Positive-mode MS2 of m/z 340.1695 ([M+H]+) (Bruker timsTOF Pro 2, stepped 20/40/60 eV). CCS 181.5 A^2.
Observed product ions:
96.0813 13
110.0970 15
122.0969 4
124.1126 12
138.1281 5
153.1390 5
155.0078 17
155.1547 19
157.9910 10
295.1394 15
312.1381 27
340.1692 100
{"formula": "C16H25N3O3S", "smiles": "CCOc1ccncc1S(=O)(=O)N1CCCC2CN(C)CCC21"}
